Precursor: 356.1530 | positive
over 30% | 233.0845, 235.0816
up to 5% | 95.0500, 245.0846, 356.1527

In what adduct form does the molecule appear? [M+H]+. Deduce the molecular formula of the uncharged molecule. C20H22ClN3O. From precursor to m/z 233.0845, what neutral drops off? C7H9NO. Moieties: amide; benzene ring; imidazole; aryl chloride; alkyne. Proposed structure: n1(-c2cccc(Cl)c2)ccnc1C1N(C(=O)C#CC(C)C)CC1(C)C. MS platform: Bruker timsTOF Pro 2. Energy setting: 20 eV. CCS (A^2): 189.8.
